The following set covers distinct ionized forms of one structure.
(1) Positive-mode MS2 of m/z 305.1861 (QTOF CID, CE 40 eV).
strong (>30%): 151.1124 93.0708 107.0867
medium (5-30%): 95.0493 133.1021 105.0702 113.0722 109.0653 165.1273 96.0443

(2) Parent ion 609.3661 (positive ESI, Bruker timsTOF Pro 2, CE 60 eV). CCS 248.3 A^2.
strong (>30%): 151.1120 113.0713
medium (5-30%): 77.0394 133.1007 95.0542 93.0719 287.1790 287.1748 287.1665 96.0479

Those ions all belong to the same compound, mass 304.1788 from 305.1861 as [M+H]+; 304.1794 from 609.3661 as [2M+H]+.
1. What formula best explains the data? C17H24N2O3
2. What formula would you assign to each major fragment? from the [2M+H]+ precursor, 151.1120 C10H15O+; 133.1007 C10H13+; 113.0713 C5H9N2O+; 93.0719 C7H9+; 77.0394 C6H5+
3. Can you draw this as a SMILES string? Cc1noc(C)c1NC(=O)CC12CC3CC(CC(O)(C3)C1)C2
4. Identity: N-(3,5-dimethyl-1,2-oxazol-4-yl)-2-(3-hydroxyadamantan-1-yl)acetamide
